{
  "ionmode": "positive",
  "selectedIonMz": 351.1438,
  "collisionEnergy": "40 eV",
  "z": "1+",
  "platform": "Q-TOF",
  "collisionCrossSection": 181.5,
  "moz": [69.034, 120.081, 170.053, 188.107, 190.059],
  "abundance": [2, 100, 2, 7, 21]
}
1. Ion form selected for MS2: [M+H]+
2. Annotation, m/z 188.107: C12H14NO+
3. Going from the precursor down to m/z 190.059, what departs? C10H11NO
4. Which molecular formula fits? C17H17F3N4O
5. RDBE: 10
6. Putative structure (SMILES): n1ccc(C(F)(F)F)nc1NC(C)c1ccc(NC(=O)C2CC2)cc1
